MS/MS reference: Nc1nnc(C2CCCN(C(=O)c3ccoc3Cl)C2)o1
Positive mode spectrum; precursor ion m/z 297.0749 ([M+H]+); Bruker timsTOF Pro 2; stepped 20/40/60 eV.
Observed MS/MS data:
* 128.9744[100.0]
* 297.0755[61.1]
* 152.0825[30.2]
* 86.9633[14.5]
* 254.0697[12.4]
* 72.9841[8.2]
* 195.0883[8.1]
* 236.0594[6.1]
Collision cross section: 161.0
